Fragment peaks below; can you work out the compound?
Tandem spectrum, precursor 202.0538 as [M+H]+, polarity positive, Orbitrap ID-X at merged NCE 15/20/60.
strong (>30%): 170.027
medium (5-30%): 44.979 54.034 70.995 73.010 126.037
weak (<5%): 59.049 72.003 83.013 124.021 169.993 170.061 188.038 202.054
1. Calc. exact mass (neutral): 201.0460
2. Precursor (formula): C8H12NO3S+
3. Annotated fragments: 170.027 C7H8NO2S+, 126.037 C6H8NS+
4. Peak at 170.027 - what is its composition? C7H8NO2S+
5. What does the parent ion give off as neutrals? CH4O (methanol) to 170.027
6. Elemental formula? C8H11NO3S
7. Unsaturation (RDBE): 4
8. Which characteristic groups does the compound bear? carboxylic acid, methoxy, thiazole
9. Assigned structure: COC(C)c1nc(C)c(C(=O)O)s1
10. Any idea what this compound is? 2-(1-methoxyethyl)-4-methyl-1,3-thiazole-5-carboxylic acid
